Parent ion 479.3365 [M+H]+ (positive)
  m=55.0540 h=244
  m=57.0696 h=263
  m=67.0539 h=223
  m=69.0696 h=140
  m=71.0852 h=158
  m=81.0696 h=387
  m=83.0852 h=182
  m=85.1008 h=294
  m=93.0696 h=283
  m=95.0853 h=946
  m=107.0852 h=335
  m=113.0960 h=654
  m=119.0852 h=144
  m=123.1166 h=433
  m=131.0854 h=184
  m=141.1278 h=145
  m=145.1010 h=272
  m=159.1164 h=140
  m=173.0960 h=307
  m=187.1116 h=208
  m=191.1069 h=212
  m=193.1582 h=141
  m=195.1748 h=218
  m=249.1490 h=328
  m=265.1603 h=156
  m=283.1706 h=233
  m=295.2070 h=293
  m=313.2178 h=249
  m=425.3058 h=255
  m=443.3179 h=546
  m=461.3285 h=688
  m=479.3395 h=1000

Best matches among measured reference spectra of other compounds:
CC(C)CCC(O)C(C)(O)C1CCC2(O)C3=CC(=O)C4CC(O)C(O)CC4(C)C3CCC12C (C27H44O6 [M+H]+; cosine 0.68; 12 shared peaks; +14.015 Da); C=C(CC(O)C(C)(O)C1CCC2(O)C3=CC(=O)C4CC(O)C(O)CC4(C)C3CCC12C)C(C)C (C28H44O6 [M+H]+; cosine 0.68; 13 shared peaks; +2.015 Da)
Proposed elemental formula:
C28H46O6
Which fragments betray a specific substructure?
57.0696 = butyl cation
SMILES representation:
CC(C)C(C)CC(O)C(C)(O)C1CCC2(O)C3=CC(=O)C4CC(O)C(O)CC4(C)C3CCC12C
Organism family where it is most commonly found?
Polyporaceae
Which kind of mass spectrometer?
Orbitrap ID-X
Collision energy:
stepped or merged NCE 20/30/60
